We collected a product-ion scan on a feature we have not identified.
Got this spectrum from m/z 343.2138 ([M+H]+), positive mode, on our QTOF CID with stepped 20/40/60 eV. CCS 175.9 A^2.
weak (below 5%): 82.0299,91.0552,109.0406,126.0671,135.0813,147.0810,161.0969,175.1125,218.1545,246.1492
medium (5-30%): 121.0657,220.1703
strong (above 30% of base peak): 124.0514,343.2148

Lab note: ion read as [M+H]+, so M = 343.2138 - 1.0073 = 342.2065 Da.
Note: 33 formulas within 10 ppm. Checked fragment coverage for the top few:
C19H26N4O2 +2.8 ppm, 100%
C9H24F2N10O2 +3.9 ppm, 100%
C12H23FN10O +7.3 ppm, 100%
Tied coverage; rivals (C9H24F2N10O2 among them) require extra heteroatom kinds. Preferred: C19H26N4O2, +2.8 ppm, RDBE 9.
Subformula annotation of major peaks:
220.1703 C14H22NO+, loss of C5H5N3O
147.0810 C10H11O+, loss of C9H16N4O
124.0514 C5H6N3O+, loss of C14H21NO
121.0657 C8H9O+, loss of C11H18N4O; methoxybenzyl
82.0299 C4H4NO+, loss of C15H23N3O
Annotation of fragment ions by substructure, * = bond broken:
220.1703 *N1CCC(CCc2ccc(OC)cc2)CC1
147.0810 *C(*)CCc1ccc(OC)cc1
124.0514 *C(=O)c1cnn(C)c1N
121.0657 *Cc1ccc(OC)cc1
Taken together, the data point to c1nn(C)c(N)c1C(=O)N1CCC(CCc2ccc(OC)cc2)CC1 (C19H26N4O2).
